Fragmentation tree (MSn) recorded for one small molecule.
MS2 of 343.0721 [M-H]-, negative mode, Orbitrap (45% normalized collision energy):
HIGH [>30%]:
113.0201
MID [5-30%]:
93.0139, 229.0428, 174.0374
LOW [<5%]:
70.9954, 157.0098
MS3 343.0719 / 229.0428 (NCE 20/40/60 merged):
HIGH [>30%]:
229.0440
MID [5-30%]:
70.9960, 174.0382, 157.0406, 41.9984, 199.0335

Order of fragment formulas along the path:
C18H13F2N2OS-, minus C6H4F2 gives C12H9N2OS-
formula: C18H14F2N2OS
smiles: Cc1csc(-c2ccc(CNC(=O)c3cc(F)cc(F)c3)cc2)n1
name: 3,5-DIFLUORO-N-{[4-(4-METHYL-1,3-THIAZOL-2-YL)PHENYL]METHYL}BENZAMIDE
